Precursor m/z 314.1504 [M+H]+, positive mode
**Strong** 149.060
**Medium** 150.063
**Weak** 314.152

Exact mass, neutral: 313.1426. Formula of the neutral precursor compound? C17H19N3O3. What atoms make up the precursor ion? C17H20N3O3+. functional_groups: methoxy, tertiary amine, benzene ring, pyrimidine. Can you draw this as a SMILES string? COc1ncnc2c1CN(Cc1ccc3c(c1)OCCO3)CC2. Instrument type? Bruker timsTOF Pro 2. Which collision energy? 20 eV. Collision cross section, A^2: 175.1.
